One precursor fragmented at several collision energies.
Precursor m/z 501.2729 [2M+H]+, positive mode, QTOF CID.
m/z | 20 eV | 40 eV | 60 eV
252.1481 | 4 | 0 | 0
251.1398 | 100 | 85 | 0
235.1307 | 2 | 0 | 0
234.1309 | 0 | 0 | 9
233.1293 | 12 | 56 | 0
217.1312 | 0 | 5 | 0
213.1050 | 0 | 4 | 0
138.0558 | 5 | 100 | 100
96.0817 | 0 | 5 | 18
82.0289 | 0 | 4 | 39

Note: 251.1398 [C13H19N2O3+] is the top peak at low CE, replaced by 138.0558 [C7H8NO2+] once the energy is high.
fragments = 251.1398 C13H19N2O3+, 233.1293 C13H17N2O2+, 138.0558 C7H8NO2+, 96.0817 C6H10N+, 82.0289 C4H4NO+
formula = C13H18N2O3
smiles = CCc1onc(C)c1C(=O)N1CC(O)C2(CC2)C1
